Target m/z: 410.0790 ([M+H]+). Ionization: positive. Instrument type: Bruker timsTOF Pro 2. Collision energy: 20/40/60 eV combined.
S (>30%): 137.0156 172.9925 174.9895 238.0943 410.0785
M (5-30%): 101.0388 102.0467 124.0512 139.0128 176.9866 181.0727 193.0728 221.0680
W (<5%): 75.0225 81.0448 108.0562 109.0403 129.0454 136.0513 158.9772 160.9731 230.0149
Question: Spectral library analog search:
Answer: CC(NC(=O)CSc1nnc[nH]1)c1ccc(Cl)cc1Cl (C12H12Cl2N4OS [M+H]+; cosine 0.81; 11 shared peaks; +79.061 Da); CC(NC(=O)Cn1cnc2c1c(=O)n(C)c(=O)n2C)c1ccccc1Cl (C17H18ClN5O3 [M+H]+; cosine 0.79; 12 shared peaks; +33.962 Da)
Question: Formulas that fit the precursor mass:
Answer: C15H21ClF5NS2 (-1.7 ppm), C17H17Cl2N5O3 (+2.1 ppm), C16H16FN5O3S2 (+9.4 ppm); 212 CHNOPSFCl formulas within 10 ppm
Question: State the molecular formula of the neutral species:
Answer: C17H17Cl2N5O3
Question: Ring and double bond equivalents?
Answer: 11
Question: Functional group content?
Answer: amide; benzene ring; imidazole; pyrimidine; aryl chloride
Question: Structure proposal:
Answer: c1(C(C)NC(=O)Cn2cnc3c2c(=O)n(C)c(=O)n3C)ccc(Cl)cc1Cl
Question: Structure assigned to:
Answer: N-[1-(2,4-dichlorophenyl)ethyl]-2-(1,3-dimethyl-2,6-dioxo-2,3,6,7-tetrahydro-1H-purin-7-yl)acetamide
